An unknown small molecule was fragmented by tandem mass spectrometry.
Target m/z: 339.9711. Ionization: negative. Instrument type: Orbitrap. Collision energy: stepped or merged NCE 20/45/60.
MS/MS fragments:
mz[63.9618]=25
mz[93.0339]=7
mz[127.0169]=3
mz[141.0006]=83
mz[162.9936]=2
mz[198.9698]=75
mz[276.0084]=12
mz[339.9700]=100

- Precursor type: [M-H]-
- Monoisotopic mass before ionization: 340.9793
- Formula, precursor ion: C13H8Cl2N3O2S-
- MS2 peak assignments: 198.9698 C7H3Cl2N3-; 141.0006 C6H5O2S-; 63.9618 O2S-
- Propose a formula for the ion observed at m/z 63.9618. O2S-
- Determine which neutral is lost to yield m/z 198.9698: C6H5O2S
- Top-ranked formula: C13H9Cl2N3O2S
- Index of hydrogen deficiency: 10
- Functional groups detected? sulfonamide; benzene ring; imidazole; aryl chloride
- Any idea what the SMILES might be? O=S(=O)(Nc1nc2cc(Cl)c(Cl)cc2[nH]1)c1ccccc1
